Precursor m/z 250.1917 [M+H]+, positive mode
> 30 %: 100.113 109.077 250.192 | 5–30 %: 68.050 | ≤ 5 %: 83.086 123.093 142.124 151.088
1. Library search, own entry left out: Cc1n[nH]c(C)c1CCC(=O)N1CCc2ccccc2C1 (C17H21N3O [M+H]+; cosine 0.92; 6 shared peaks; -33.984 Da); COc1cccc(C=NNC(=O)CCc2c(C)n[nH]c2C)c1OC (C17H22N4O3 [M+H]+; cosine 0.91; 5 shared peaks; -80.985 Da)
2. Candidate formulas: C14H23N3O (+1.2 ppm), C12H28NO2P (-5.4 ppm), C13H28ClNO (-6.1 ppm), C7H20FN9 (+7.4 ppm); 5 CHNOPSFCl formulas within 10 ppm
3. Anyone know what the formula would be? C14H23N3O
4. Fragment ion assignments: 151.088 C8H11N2O+; 109.077 C6H9N2+; 100.113 C6H14N+; 68.050 C4H6N+
5. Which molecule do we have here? 3-(3,5-dimethyl-1H-pyrazol-4-yl)-1-(2,4-dimethylpyrrolidin-1-yl)propan-1-one
6. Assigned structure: Cc1n[nH]c(C)c1CCC(=O)N1CC(C)CC1C
7. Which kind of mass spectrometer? Bruker timsTOF Pro 2
8. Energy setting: 20/40/60 eV combined
9. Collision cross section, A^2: 165.0
